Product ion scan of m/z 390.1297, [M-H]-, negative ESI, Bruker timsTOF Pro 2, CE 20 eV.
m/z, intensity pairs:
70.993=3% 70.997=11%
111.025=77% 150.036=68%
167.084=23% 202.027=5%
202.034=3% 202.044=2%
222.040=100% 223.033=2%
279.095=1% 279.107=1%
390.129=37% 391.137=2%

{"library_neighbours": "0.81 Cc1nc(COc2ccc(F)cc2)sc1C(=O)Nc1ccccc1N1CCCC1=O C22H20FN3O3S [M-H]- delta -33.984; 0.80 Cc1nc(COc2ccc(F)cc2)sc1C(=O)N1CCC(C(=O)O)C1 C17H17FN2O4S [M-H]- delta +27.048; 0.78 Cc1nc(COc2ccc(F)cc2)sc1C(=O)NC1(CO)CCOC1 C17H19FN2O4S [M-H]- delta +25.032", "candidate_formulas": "C19H22FN3O3S (+1.0 ppm), C19H22F5NS (-6.0 ppm), C13H21N5O9 (+7.8 ppm); 121 CHNOPSFCl formulas within 10 ppm", "formula": "C19H22FN3O3S", "fragments": "222.040 C11H9FNOS-; 111.025 C6H4FO-", "groups": "amide, lactam, benzene ring, thiazole, aryl fluoride", "smiles": "Cc1nc(COc2ccc(F)cc2)sc1C(=O)NC1CCN(C(C)C)C1=O"}
